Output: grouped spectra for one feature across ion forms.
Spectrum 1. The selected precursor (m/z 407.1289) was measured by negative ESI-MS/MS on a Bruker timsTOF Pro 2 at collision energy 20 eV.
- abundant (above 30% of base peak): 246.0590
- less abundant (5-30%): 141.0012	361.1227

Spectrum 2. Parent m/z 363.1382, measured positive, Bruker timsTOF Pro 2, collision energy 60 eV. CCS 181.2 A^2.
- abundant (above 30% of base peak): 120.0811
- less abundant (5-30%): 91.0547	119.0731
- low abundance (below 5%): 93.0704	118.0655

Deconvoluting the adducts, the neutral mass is 362.1307 from 407.1289 as [M+HCOO]-; 362.1309 from 363.1382 as [M+H]+.
FORMULA	C18H22N2O4S
FRAGMENTS	from the [M+HCOO]- precursor, 361.1227 C18H21N2O4S-; 246.0590 C13H12NO2S-; 141.0012 C6H5O2S-
SMILES	Cc1ccc(N(CCC(=O)NCCO)S(=O)(=O)c2ccccc2)cc1
